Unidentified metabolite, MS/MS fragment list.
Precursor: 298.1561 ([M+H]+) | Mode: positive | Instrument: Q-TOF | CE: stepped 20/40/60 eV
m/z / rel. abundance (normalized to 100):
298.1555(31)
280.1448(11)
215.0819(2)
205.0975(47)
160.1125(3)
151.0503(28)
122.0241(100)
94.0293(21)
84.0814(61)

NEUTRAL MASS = 297.1477
DIAGNOSTIC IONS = 84.0814 = tetrahydropyridinium (piperidine type)
FORMULA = C17H19N3O2
SMILES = O=C(c1cccnc1O)N1CCCC(Nc2ccccc2)C1
